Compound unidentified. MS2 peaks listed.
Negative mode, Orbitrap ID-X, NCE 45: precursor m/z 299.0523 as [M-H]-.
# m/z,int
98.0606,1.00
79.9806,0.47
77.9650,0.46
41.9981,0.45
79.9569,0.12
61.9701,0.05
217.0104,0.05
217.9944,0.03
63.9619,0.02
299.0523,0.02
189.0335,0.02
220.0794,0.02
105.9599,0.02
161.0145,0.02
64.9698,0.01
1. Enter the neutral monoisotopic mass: 300.0602
2. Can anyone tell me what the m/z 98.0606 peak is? C5H8NO-
3. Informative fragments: 41.9981 = cyanate
4. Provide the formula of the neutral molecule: C12H16N2O3S2
5. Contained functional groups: amide, sulfonamide, thiophene
6. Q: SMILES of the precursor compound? O=C(CC1CC1)NS(=O)(=O)N1CCc2sccc2C1
